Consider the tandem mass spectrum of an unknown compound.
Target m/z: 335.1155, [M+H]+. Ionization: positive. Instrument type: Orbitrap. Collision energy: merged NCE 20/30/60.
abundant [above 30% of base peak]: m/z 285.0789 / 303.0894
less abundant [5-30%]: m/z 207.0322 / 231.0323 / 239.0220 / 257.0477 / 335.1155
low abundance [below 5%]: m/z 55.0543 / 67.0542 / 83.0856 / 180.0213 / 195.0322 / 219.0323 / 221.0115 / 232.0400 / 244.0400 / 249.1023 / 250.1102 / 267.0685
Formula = C17H19ClN2O3
Class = Organoheterocyclic compounds > Quinolines and derivatives > Quinolones and derivatives
Groups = ester; methoxy; aniline nitrogen; benzene ring; pyridine; aryl chloride
Smiles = COC(=O)c1c(NC2CCCCC2)c2cccc(Cl)c2[nH]c1=O
Name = METHYL 8-CHLORO-4-(CYCLOHEXYLAMINO)-2-OXO-1,2-DIHYDROQUINOLINE-3-CARBOXYLATE
